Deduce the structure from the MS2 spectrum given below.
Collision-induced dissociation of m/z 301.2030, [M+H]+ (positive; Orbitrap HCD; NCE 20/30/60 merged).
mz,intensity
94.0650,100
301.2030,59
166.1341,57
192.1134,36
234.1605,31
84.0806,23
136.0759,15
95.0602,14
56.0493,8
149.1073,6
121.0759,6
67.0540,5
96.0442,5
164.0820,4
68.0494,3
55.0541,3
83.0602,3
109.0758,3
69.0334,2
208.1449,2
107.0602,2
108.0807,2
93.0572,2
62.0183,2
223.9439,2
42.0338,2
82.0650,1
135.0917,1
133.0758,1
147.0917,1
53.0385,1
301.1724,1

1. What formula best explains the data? C17H24N4O
2. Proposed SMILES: CC(CC(=O)N1CCC(c2ccnn2C)CC1)n1cccc1
